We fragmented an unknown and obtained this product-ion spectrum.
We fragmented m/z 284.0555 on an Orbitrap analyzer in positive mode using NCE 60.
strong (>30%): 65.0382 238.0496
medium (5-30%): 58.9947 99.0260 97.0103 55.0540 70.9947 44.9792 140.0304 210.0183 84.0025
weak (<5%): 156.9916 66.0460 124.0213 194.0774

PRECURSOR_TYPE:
[M+H]+
Neutral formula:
C13H11F2NO2S
What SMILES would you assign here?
CC(C)(C(=O)O)c1csc(-c2c(F)cccc2F)n1
